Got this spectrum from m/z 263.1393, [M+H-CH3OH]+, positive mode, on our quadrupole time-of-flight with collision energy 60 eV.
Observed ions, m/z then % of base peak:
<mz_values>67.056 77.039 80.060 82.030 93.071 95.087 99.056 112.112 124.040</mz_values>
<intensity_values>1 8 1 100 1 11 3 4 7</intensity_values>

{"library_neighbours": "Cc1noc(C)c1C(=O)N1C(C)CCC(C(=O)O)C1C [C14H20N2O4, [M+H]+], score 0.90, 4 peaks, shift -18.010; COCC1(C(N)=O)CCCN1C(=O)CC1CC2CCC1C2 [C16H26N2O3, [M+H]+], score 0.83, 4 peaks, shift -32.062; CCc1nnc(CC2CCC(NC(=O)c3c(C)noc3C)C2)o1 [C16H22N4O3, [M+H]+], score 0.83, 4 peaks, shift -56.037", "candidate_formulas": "C15H22N2O4 (+1.0 ppm), C10H23ClN6O2 (+3.9 ppm), C13H27FN2S2 (-5.9 ppm), C13H19FN6O (-7.5 ppm), C15H23ClN4 (-9.8 ppm); 21 CHNOPSFCl formulas within 10 ppm", "formula": "C15H22N2O4", "fragments": "124.040 C6H6NO2+; 112.112 C7H14N+; 95.087 C7H11+; 82.030 C4H4NO+; 77.039 C6H5+", "smiles": "C1CCC(CNC(=O)c2c(C)noc2C)(C(=O)OC)CC1"}
